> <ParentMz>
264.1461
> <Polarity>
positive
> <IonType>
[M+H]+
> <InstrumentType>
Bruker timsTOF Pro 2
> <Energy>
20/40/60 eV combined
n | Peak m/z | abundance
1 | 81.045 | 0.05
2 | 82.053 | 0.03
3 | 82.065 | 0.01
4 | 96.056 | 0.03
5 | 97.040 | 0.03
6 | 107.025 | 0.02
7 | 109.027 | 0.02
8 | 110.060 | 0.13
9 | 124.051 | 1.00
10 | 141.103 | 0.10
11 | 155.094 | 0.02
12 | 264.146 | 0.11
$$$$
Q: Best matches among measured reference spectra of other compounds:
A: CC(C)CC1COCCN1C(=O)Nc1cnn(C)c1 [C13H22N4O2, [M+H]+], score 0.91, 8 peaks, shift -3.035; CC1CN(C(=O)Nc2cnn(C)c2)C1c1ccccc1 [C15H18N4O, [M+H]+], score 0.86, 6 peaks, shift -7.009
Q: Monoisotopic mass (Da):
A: 263.1382
Q: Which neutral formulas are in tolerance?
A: C9H18FN5O3 (-2.1 ppm), C12H17N5O2 (+2.3 ppm), C10H22N3O3P (-4.0 ppm); 8 CHNOPSFCl formulas within 10 ppm
Q: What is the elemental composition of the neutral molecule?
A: C12H17N5O2
Q: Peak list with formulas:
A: 141.103 C7H13N2O+, 124.051 C5H6N3O+, 110.060 C6H8NO+, 81.045 C4H5N2+
Q: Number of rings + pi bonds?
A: 7
Q: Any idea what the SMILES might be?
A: Cc1noc(C)c1CN(C)C(=O)Nc1cnn(C)c1
